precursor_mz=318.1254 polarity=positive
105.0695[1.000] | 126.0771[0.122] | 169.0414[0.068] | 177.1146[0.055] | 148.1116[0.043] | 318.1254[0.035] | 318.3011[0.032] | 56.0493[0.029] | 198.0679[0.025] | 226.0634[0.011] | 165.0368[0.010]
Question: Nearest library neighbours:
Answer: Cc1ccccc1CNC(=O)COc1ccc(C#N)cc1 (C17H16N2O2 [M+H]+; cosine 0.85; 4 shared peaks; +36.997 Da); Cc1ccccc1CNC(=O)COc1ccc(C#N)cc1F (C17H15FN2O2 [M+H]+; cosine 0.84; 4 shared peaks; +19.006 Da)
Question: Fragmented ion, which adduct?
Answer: [M+H]+
Question: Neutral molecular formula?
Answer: C18H20ClNO2
Question: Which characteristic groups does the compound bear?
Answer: amide, benzene ring, aryl chloride
Question: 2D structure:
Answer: Cc1ccc(CNC(=O)C(C)Oc2ccc(Cl)cc2C)cc1
Question: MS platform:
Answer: Orbitrap ID-X
Question: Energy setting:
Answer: NCE 20%
